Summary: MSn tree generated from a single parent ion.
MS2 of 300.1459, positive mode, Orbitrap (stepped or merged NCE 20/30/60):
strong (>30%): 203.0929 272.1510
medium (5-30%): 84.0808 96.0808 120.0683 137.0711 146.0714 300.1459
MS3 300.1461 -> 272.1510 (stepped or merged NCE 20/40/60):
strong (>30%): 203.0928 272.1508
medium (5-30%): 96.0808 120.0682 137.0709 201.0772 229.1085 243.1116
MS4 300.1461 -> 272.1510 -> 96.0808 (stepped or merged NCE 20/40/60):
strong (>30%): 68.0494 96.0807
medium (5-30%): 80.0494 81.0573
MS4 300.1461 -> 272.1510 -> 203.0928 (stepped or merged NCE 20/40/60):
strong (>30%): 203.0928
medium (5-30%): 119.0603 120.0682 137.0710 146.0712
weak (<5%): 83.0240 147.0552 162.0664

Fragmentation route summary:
C15H18N5O2+ -(CO)-> C14H18N5O+ -(C8H8N4O)-> C6H10N+
C15H18N5O2+ -(CO)-> C14H18N5O+ -(C4H7N)-> C10H11N4O+
Q: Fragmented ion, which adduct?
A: [M+H]+
Q: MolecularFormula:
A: C15H17N5O2
Q: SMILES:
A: Cc1noc(-c2ccc(N3CCN(C4CC4)C(=O)C3)nc2)n1
